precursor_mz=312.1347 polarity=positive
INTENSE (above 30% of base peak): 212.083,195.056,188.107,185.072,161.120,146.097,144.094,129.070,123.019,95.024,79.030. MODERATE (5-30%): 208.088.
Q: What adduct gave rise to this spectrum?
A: [M+H]+
Q: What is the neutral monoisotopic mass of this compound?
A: 311.1270
Q: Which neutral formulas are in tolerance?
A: C17H17N3O3 (+1.4 ppm), C14H21ClF3NO (+3.4 ppm), C15H14FN7 (-6.6 ppm), C17H17F4N (-7.4 ppm), C10H22FN5OS2 (+7.9 ppm); 36 CHNOPSFCl formulas within 10 ppm
Q: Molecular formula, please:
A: C17H17N3O3
Q: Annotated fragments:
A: 212.083 C12H10N3O+, 195.056 C12H7N2O+, 123.019 C5H3N2O2+
Q: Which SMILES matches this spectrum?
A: O=C(O)c1cnc(C(=O)N2CCCCCc3ccccc32)cn1
Q: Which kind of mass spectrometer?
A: Bruker timsTOF Pro 2
Q: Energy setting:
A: 40 eV
Q: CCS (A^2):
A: 171.3
